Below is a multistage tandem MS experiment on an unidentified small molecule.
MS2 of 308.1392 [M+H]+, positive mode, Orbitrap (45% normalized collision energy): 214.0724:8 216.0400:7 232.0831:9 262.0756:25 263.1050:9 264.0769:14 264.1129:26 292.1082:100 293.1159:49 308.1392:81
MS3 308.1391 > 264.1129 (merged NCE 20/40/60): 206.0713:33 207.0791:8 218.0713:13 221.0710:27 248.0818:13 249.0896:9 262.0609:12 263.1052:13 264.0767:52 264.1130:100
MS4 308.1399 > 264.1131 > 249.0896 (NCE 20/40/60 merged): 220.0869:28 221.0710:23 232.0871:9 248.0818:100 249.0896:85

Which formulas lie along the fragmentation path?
C18H18N3O2+ -(C2H4O)-> C16H14N3O+ -(CH3)-> C15H11N3O+
1. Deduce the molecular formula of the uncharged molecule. C18H17N3O2
2. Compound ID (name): 4-(3,4-dimethoxyphenyl)-1,2-dihydroimidazo[1,2-a]quinoxaline
3. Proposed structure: c1ccc2c(c1)N=C(c1ccc(OC)c(OC)c1)C1=NCCN12
